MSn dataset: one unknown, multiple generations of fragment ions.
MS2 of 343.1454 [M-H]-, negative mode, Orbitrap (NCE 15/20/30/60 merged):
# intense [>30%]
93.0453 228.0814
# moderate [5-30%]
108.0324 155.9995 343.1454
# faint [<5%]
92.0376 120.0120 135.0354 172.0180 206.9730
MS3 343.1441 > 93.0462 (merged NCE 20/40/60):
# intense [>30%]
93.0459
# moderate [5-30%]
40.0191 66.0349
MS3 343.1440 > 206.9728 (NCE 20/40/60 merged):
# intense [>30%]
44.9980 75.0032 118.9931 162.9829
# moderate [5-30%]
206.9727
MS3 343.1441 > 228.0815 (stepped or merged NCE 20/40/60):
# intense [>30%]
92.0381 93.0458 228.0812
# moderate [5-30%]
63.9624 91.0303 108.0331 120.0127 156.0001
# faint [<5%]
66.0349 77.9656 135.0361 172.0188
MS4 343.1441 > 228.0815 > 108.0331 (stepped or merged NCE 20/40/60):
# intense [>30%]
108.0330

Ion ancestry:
C14H23N4O4S- -(C9H18N2O4S)-> C5H5N2-
C14H23N4O4S- -(C5H9NO2)-> C9H14N3O2S-
{"formula": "C14H24N4O4S", "smiles": "CCC(CO)NC(=O)Nc1ccc(S(=O)(=O)NC(C)(C)C)cn1", "name": "1-[5-(tert-butylsulfamoyl)pyridin-2-yl]-3-[(2R)-1-hydroxybutan-2-yl]urea"}
